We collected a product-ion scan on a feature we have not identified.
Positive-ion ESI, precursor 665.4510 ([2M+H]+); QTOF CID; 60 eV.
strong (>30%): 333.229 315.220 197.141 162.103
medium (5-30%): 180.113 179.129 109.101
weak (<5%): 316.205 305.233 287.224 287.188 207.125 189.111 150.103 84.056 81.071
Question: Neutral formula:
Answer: C18H28N4O2
Question: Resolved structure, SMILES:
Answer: Cn1cnnc1C1CC(O)C(CNC(=O)C2(C3CCC3)CCC2)C1
